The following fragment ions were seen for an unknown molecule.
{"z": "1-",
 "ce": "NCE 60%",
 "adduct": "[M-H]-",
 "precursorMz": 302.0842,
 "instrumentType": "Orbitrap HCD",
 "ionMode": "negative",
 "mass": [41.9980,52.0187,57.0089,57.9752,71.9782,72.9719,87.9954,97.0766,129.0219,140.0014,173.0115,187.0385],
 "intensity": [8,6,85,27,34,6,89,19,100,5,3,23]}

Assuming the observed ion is [M-H]-, M is 302.0842 + 1.0073 = 303.0915 Da.
Mass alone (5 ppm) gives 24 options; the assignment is C11H18ClN5OS, error -1.9 ppm, RDBE 5.
Identify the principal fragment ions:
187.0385 C6H8ClN4O-, loss of C5H9NS
140.0014 C5H3ClN3-, loss of C6H14N2OS
129.0219 C5H6ClN2-, loss of C6H11N3OS
97.0766 C5H9N2-, loss of C6H8ClN3OS
71.9782 CN2S-, loss of C10H17ClN3O
57.9752 CNS-, loss of C10H17ClN4O
57.0089 CHN2O-, loss of C10H16ClN3S
41.9980 CNO-, loss of C10H17ClN4S; cyanate
Cleavage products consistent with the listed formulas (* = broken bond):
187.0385 *NNC(=O)c1c(Cl)c(C)nn1C
129.0219 *c1c(Cl)c(C)nn1C
97.0766 *c1c(C)nn(C)c1*
57.0089 *NNC(*)=O
With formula C11H18ClN5OS, the structure that explains the spectrum is CCCCNC(=S)NNC(=O)c1c(Cl)c(C)nn1C.
